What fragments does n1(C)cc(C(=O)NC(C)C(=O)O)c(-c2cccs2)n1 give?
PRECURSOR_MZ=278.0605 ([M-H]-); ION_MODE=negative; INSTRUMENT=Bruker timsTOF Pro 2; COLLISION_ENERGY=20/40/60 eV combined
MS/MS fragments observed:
> Masse 115.030, Int. 0.09
> Masse 147.002, Int. 0.04
> Masse 148.010, Int. 0.28
> Masse 163.033, Int. 1.00
> Masse 234.070, Int. 0.02
> Masse 245.027, Int. 0.02
> Masse 260.049, Int. 0.11
> Masse 278.061, Int. 0.68
